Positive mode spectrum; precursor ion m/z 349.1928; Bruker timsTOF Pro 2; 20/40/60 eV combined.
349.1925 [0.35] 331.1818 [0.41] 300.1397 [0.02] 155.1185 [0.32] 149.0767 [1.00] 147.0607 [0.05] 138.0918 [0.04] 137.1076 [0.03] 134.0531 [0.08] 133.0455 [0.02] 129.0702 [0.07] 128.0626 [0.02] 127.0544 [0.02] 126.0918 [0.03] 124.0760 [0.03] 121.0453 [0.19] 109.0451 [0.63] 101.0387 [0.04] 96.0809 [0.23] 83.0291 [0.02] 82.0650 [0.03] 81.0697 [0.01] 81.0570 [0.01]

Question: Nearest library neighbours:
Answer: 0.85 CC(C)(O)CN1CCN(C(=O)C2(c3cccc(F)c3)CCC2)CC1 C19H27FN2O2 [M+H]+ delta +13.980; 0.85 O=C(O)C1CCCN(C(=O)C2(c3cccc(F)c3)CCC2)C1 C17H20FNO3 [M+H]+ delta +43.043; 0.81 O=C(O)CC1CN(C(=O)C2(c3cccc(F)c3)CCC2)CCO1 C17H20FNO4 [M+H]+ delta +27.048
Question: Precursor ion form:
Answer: [M+H]+
Question: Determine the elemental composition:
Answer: C19H25FN2O3
Question: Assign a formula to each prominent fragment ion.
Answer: 331.1818 C19H24FN2O2+, 155.1185 C8H15N2O+, 149.0767 C10H10F+, 109.0451 C7H6F+, 96.0809 C6H10N+
Question: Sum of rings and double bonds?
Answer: 8
Question: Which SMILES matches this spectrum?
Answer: CNC(=O)CC1(O)CCCN(C(=O)C2(c3cccc(F)c3)CCC2)C1
Question: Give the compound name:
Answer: 2-{1-[1-(3-fluorophenyl)cyclobutanecarbonyl]-3-hydroxypiperidin-3-yl}-N-methylacetamide
